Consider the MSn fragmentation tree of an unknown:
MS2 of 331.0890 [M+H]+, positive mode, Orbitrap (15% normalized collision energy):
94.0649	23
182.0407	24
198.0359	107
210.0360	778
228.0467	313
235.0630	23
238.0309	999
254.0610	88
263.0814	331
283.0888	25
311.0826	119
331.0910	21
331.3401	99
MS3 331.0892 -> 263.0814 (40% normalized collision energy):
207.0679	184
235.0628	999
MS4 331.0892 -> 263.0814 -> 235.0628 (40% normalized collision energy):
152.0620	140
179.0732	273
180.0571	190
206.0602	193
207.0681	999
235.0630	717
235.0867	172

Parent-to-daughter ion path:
C17H13F2N2O3+ -(CH2F2O)-> C16H11N2O2+ -(CH2N)-> C15H9NO2+
Formula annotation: C17H12F2N2O3
Please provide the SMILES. O=C(CN1C(=O)c2ccccc2C(F)(F)C1=O)Nc1ccccc1
